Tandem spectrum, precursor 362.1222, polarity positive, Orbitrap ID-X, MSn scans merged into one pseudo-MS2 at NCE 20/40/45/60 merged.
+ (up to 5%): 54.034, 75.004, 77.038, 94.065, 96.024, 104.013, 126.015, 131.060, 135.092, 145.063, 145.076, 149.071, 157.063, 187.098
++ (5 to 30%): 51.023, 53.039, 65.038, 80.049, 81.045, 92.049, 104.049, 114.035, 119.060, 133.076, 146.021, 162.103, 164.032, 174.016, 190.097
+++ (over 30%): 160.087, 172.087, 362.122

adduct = [M+H]+
neutral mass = 361.1150
precursor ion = C17H15F3N5O+
fragments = 174.016 C7H3F3NO+, 172.087 C10H10N3+, 160.087 C9H10N3+
formula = C17H14F3N5O
rdbe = 12
groups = amide, pyridine, pyrazole, pyrimidine, trifluoromethyl
smiles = Cc1cc2ncc3c(n2n1)CCN(C(=O)c1ccc(C(F)(F)F)nc1)C3
